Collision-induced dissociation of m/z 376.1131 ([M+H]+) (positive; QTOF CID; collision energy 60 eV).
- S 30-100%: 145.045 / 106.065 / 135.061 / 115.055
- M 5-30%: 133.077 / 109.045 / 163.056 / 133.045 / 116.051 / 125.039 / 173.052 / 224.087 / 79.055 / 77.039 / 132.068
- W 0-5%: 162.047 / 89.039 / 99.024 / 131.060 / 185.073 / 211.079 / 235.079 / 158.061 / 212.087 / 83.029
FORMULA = C18H18FN3O3S
SMILES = NS(=O)(=O)N1CCc2ccc(NC(=O)C3CC3c3ccccc3F)cc21
NAME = 2-(2-fluorophenyl)-N-(1-sulfamoyl-2,3-dihydro-1H-indol-6-yl)cyclopropane-1-carboxamide
